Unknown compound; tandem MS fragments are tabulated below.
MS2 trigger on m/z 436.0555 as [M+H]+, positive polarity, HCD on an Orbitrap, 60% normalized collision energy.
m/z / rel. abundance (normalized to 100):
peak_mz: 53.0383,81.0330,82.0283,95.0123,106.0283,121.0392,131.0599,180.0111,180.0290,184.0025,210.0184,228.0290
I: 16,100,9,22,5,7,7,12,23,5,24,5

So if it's [M+H]+, the molecule itself is 436.0555 - 1.0073 = 435.0482 Da.
Taking C19H12F3N3O4S from the 158 candidates at 5 ppm (-4.2 ppm error, RDBE 14).
Annotated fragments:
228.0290 C10H8F2NOS+, loss of C9H5FN2O3
210.0184 C10H6F2NS+, loss of C9H7FN2O4
184.0025 C8H4F2NS+, loss of C11H9FN2O4
121.0392 C6H5N2O+, loss of C13H8F3NO3S
106.0283 C6H4NO+, loss of C13H9F3N2O3S
82.0283 C4H4NO+, loss of C15H9F3N2O3S
Substructure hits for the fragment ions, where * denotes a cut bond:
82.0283 *C(=O)N1CC(*)C1
Identified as O=C(c1cc(-c2ccco2)on1)N1CC(Oc2nc3c(C(F)(F)F)cccc3s2)C1 (molecular formula C19H12F3N3O4S).
